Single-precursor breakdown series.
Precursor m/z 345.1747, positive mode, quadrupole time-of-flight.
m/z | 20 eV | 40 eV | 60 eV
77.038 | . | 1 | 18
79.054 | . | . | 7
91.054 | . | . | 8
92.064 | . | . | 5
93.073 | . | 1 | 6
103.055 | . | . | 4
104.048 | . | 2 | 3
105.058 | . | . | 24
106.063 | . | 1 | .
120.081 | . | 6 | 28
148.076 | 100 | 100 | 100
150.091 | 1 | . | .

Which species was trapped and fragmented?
[M+H]+
Annotate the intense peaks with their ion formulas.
148.076 C9H10NO+; 120.081 C8H10N+; 105.058 C7H7N+; 77.038 C6H5+
Composition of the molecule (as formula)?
C18H24N4OS
Best-matching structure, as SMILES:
Cc1ncc(CN2CCN(C(=O)c3ccc(N(C)C)cc3)CC2)s1
